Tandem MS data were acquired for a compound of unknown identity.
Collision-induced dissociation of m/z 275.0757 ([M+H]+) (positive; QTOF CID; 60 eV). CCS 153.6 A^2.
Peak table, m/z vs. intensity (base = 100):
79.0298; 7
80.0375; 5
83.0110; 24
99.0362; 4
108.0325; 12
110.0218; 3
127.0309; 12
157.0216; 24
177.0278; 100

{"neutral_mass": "274.0678", "precursor_ion": "C10H10F3N4O2+", "fragments": "177.0278 C6H4F3N2O+; 83.0110 C2H2F3+", "formula": "C10H9F3N4O2", "groups": "amide; pyrazole; trifluoromethyl", "smiles": "O=C(NCc1ccon1)c1ccn(CC(F)(F)F)n1"}
